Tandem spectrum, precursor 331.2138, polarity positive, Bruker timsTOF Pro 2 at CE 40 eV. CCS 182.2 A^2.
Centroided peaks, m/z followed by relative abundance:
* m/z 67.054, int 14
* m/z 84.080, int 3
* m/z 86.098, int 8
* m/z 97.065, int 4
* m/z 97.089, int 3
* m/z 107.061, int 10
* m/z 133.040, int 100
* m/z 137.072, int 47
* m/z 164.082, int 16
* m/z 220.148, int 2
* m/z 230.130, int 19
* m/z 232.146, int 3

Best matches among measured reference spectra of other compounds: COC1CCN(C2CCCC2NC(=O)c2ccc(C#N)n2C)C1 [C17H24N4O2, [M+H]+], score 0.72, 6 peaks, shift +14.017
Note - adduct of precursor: [M+H]+
Identify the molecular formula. C18H26N4O2
Functional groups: amide; methoxy; tertiary amine; nitrile; pyrrolidine
Identify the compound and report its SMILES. COC1CCN(C2CCCC2N(C)C(=O)c2ccc(C#N)n2C)C1
